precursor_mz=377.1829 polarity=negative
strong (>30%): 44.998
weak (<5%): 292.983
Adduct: [M+HCOO]-
Formula: C17H24N4O3
Rdbe: 8
Smiles: O=C(NC1CCC(O)CC1)N1CCN(C(=O)c2ccccn2)CC1
Instrument: Orbitrap ID-X
Collision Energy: NCE 20
